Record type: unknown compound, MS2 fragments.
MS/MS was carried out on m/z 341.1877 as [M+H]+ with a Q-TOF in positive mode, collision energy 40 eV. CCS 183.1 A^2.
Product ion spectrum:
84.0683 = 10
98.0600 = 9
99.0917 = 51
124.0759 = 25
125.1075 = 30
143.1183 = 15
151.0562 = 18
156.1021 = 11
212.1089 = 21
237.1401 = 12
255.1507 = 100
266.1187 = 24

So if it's [M+H]+, the molecule itself is 341.1877 - 1.0073 = 340.1804 Da.
Filtering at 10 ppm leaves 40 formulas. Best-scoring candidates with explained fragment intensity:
C17H25FN2O4 +1.7 ppm, 100%
C20H24N2O3 +5.1 ppm, 95%
C10H22F2N8O3 +6.3 ppm, 100%
C13H21FN8O2 +9.6 ppm, 100%
C17H25FN2O4 and C10H22F2N8O3 tie on the fragments. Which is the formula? C17H25FN2O4 (+1.7 ppm, RDBE 6).
Main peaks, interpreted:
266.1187 C14H17FNO3+, loss of C3H9NO
255.1507 C13H20FN2O2+, loss of C4H6O2
125.1075 C7H13N2+, loss of C10H13FO4
124.0759 C7H10NO+, loss of C10H16FNO3
99.0917 C5H11N2+, loss of C12H15FO4
Fragment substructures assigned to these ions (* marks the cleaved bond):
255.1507 *N1CCN(CC(O)COc2ccc(F)cc2)CC1
99.0917 *CN1CCN(*)CC1
Record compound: 1-{4-[3-(4-fluorophenoxy)-2-hydroxypropyl]piperazin-1-yl}-3-methoxypropan-1-one [C17H25FN2O4] COCCC(=O)N1CCN(CC(O)COc2ccc(F)cc2)CC1
